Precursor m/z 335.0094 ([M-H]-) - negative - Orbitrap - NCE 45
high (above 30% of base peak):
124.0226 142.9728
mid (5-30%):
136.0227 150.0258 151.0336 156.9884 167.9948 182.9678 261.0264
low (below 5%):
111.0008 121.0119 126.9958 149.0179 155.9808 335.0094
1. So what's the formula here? C15H13ClN2OS2
2. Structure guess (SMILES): Cc1sc(NC(=O)CSc2ccc(Cl)cc2)c(C#N)c1C
